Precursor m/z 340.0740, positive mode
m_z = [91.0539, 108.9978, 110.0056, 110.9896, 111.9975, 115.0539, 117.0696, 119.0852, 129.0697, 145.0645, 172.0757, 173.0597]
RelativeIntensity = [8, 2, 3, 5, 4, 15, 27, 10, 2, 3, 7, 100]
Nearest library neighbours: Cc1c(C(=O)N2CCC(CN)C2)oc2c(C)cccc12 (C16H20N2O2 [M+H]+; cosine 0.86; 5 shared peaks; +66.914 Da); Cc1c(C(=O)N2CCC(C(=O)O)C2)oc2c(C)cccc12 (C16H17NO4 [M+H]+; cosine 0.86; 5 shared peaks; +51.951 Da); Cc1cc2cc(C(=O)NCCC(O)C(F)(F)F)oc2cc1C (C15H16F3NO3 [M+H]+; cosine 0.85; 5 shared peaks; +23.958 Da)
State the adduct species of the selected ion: [M+H]+
Give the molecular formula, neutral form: C17H13N3O3S
Report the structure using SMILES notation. Cc1ccc2c(C)c(C(=O)Nc3nonc3-c3cccs3)oc2c1
Instrument: Orbitrap ID-X
Collision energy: NCE 60
